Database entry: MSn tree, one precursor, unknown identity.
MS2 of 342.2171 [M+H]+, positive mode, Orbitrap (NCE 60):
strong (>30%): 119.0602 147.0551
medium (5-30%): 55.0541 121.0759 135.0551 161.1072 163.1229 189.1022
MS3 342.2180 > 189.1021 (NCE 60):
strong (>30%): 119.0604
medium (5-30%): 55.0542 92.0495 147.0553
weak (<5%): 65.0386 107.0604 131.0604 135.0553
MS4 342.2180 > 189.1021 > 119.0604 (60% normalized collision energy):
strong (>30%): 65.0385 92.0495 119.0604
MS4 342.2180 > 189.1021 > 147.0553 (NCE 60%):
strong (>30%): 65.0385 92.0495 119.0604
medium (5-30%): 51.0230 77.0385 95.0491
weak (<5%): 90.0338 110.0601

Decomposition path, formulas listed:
C20H28N3O2+ -(C9H15NO)-> C11H13N2O+ -(C4H6O)-> C7H7N2+
C20H28N3O2+ -(C9H15NO)-> C11H13N2O+ -(C3H6)-> C8H7N2O+
formula	C20H27N3O2
smiles	N(C(=O)Nc1ccccc1N1CCCC1)C1C2CCOC2C12CCC2
